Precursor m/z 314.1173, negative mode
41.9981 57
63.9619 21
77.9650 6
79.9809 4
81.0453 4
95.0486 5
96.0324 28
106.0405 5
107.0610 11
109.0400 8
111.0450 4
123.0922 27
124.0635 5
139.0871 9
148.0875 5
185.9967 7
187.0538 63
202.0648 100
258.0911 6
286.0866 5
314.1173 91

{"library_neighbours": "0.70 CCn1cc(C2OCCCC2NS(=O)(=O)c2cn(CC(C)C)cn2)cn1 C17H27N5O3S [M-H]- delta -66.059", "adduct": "[M-H]-", "formula": "C13H21N3O4S", "fragments": "258.0911 C10H16N3O3S-, 202.0648 C7H12N3O2S-, 187.0538 C7H11N2O2S-, 185.9967 C5H4N3O3S-, 123.0922 C7H11N2-, 107.0610 C6H7N2-, 63.9619 O2S-, 41.9981 CNO-", "rdbe": "5", "smiles": "CC(C)c1nc(S(=O)(=O)NC(=O)C2OCCC2C)cn1C", "instrument": "Orbitrap ID-X", "collision_energy": "NCE 45%"}
